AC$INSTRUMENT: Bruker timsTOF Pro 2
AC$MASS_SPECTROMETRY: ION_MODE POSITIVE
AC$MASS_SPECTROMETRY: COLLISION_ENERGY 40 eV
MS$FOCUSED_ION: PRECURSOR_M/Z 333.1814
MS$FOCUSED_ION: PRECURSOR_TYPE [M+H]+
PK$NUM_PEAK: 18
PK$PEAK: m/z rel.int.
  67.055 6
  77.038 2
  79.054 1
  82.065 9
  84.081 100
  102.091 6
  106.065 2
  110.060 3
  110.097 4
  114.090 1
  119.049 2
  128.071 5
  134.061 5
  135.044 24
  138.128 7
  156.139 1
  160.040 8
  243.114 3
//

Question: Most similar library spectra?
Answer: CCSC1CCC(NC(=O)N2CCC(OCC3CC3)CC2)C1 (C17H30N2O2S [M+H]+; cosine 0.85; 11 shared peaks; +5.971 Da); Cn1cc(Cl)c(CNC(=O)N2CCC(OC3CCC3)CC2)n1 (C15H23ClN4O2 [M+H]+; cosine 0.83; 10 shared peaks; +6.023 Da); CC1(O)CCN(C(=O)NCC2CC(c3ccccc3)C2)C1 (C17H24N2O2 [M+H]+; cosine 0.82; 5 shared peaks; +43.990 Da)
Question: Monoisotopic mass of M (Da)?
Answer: 332.1736
Question: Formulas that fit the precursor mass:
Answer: C18H24N2O4 (+1.6 ppm), C16H26F2N2OS (+2.2 ppm), C9H23F3N8S (+6.8 ppm); 34 CHNOPSFCl formulas within 10 ppm
Question: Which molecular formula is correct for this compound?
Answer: C18H24N2O4
Question: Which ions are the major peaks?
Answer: 160.040 C9H6NO2+; 138.128 C9H16N+; 135.044 C8H7O2+; 128.071 C6H10NO2+; 102.091 C5H12NO+; 84.081 C5H10N+; 82.065 C5H8N+; 67.055 C5H7+
Question: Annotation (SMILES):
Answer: O=C(O)c1cccc(CNC(=O)N2CCC(OC3CCC3)CC2)c1
